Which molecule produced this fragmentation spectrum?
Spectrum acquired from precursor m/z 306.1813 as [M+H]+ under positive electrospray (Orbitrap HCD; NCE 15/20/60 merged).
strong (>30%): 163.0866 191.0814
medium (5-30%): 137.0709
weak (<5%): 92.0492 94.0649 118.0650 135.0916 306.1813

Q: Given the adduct [M+H]+, what is the neutral mass? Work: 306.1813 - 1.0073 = 305.1740 Da.
Only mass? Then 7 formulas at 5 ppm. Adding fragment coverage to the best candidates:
C16H23N3O3 +0.3 ppm, 100%
C14H25F2N3S +1.0 ppm, 2%
C9H23N9OS -2.0 ppm, 4%
C11H24ClN7O +3.1 ppm, 1%
C10H24N7O2P +3.6 ppm, 4%
Most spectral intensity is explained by C16H23N3O3; it sits at +0.3 ppm with RDBE 7.
Product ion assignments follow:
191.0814 C10H11N2O2+, loss of C6H13NO
163.0866 C9H11N2O+, loss of C7H13NO2
137.0709 C7H9N2O+, loss of C9H15NO2
Cleaved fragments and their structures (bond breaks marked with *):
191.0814 *C(=O)C(C)n1nc2c(cc1=O)CCC2
163.0866 *C(C)n1nc2c(cc1=O)CCC2
137.0709 *n1nc2c(cc1=O)CCC2
Match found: C16H23N3O3 / CC(C(=O)NCC1CCOCC1)n1nc2c(cc1=O)CCC2
